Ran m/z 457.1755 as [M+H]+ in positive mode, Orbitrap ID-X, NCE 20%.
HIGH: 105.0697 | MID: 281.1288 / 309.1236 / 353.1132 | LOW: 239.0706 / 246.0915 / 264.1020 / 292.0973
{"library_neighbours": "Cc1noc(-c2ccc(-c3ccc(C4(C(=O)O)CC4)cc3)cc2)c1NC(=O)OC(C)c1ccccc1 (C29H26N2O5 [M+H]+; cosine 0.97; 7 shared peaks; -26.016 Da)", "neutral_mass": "456.1685", "formula": "C27H24N2O5", "smiles": "Cc1noc(-c2ccc(-c3ccc(CC(=O)O)cc3)cc2)c1NC(=O)OC(C)c1ccccc1"}
